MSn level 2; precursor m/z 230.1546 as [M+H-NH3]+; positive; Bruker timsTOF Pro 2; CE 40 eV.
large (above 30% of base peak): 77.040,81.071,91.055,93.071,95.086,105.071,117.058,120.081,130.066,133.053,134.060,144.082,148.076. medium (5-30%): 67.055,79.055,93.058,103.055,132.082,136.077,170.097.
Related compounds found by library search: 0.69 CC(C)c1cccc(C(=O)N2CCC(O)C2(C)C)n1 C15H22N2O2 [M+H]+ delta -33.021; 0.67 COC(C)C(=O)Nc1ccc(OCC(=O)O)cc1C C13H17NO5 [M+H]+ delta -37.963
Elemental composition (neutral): C15H22N2O
In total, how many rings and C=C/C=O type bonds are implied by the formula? 6
Which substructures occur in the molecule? amide; aniline nitrogen; benzene ring
Structure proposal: Cc1cccc(NCC2CCCCC2)c1C(N)=O
Common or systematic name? 2-[(cyclohexylmethyl)amino]-6-methylbenzamide
